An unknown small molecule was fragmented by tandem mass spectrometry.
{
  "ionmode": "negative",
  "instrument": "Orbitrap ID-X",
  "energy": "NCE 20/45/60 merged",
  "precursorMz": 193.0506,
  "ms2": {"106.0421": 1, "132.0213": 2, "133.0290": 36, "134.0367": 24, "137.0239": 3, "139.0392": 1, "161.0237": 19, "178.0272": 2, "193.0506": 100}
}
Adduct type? [M-H]-. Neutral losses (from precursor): CH4O (methanol) to 161.0237. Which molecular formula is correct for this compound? C10H10O4. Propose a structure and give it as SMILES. COC(=O)C=Cc1ccc(O)c(O)c1. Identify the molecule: Methyl caffeate. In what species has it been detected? Actaea racemosa, Phellodendron chinense, Phellodendron amurense, Perilla frutescens and 19 more.
